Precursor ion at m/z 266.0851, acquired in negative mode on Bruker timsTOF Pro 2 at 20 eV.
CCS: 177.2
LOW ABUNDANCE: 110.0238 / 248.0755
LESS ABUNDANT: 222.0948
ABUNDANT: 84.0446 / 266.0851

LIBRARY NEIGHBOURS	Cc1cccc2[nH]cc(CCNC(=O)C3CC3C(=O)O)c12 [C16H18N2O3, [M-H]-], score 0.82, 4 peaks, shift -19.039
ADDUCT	[M-H]-
NEUTRAL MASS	267.0929
CANDIDATE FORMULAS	C13H17NO3S (-2.0 ppm), C10H15F2NO5 (+2.0 ppm), C11H11F2N5O (-3.0 ppm), C13H15ClFN3 (-5.5 ppm), C13H14FNO4 (+6.3 ppm); 18 CHNOPSFCl formulas within 10 ppm
FORMULA	C13H17NO3S
PRECURSOR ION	C13H16NO3S-
GROUPS	carboxylic acid; amide; thiophene
SMILES	Cc1cc(C(C)NC(=O)C2CC2C(=O)O)c(C)s1
